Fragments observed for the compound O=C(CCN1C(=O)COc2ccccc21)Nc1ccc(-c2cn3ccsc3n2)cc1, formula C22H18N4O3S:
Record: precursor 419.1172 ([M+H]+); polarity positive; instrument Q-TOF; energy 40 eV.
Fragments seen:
(134.0606, 60) "C8H8NO+", (162.0557, 100) "C9H8NO2+", (204.0663, 13) "C11H10NO3+", (216.0597, 31) "C11H10N3S+", (270.0700, 27) "C14H12N3OS+"
Collision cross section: 210.4
